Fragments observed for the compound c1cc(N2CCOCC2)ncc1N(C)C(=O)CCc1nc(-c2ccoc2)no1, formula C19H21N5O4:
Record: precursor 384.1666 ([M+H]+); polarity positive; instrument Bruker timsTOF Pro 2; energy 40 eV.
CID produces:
135.0562 35 C7H7N2O+
148.0880 19 C8H10N3+
150.1033 17 C8H12N3+
163.0513 35 C8H7N2O2+
179.1061 26
192.1139 95 C10H14N3O+
193.1216 68
194.1297 64 C10H16N3O+
204.1139 37 C11H14N3O+
206.1299 33 C11H16N3O+
248.1403 53 C13H18N3O2+
276.1350 100
Collision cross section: 191.7
